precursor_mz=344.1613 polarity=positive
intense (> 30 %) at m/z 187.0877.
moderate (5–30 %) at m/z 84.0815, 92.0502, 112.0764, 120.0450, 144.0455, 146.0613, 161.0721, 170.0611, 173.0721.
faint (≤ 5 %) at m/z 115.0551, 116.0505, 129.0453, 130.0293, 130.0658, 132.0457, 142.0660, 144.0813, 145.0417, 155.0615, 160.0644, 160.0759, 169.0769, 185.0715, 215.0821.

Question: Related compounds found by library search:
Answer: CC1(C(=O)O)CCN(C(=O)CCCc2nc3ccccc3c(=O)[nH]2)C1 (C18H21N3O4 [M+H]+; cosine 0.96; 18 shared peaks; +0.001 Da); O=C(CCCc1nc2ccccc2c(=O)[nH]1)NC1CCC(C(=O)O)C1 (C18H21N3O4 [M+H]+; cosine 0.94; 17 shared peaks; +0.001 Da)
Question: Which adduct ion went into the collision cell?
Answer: [M+H]+
Question: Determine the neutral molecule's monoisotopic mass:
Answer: 343.1532
Question: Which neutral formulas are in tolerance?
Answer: C18H21N3O4 (+2.4 ppm), C14H25F3NO3P (+4.7 ppm), C10H26ClN7O2S (-4.9 ppm), C13H21F4N3O3 (+6.2 ppm); 50 CHNOPSFCl formulas within 10 ppm
Question: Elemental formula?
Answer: C18H21N3O4
Question: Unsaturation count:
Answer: 10
Question: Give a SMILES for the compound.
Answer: O=C(O)C1CCCN(C(=O)CCCc2nc3ccccc3c(=O)[nH]2)C1
Question: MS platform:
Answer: Bruker timsTOF Pro 2
Question: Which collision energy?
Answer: 60 eV
Question: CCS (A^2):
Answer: 178.1
